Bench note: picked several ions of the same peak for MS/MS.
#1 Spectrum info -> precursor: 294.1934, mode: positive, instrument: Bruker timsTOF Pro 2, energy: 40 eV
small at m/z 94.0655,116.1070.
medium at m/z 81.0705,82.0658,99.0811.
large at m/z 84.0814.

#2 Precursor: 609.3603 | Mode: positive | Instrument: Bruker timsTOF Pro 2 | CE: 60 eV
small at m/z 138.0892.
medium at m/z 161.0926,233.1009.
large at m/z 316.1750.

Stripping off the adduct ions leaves 293.1861 from 294.1934 as [M+H]+, 293.1855 from 609.3603 as [2M+Na]+.
formula: C14H23N5O2
fragments: from the [M+H]+ precursor, 99.0811 C6H11O+, 84.0814 C5H10N+, 82.0658 C5H8N+, 81.0705 C6H9+
smiles: CC(NC(=O)c1cn(C2CCNCC2)nn1)C1CCCO1
